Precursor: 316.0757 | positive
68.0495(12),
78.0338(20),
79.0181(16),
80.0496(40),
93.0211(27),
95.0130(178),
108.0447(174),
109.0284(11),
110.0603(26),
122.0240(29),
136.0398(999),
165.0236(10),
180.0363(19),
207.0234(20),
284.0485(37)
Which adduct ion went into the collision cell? [M+H]+. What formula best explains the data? C15H13N3O3S. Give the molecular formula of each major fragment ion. 136.0398 C7H6NO2+; 108.0447 C6H6NO+; 80.0496 C5H6N+. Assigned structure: COc1ccc2nc(NC(=O)c3ccc(OC)nc3)sc2c1. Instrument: Bruker timsTOF Pro 2. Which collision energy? 40 eV. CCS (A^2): 171.9.
